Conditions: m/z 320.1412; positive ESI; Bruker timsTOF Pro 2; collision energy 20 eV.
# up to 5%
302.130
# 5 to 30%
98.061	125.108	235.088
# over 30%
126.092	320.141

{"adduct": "[M+H]+", "formula": "C16H18FN3O3", "smiles": "c1(C#N)ccc(OCC(=O)NCCCN2CCCC2=O)cc1F"}
